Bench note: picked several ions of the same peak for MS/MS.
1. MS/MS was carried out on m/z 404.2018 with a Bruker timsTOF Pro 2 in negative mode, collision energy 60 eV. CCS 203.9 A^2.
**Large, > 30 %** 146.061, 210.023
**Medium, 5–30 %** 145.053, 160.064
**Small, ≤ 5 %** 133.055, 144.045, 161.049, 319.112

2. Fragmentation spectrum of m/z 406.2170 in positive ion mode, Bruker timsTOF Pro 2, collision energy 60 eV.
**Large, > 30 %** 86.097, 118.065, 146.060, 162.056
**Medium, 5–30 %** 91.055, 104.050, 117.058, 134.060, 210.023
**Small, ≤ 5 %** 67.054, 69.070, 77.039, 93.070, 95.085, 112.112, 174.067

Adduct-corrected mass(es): 405.2091 from 404.2018 as [M-H]-, 405.2097 from 406.2170 as [M+H]+.
Formula: C21H31N3O3S
Fragments: from the [M-H]- precursor, 210.023 C9H8NO3S-; 146.061 C9H8NO-; 145.053 C9H7NO-
Smiles: O=C1CCc2cc(S(=O)(=O)NCC3(N4CCCCC4)CCCCC3)ccc2N1
Name: 2-oxo-N-{[1-(piperidin-1-yl)cyclohexyl]methyl}-1,2,3,4-tetrahydroquinoline-6-sulfonamide
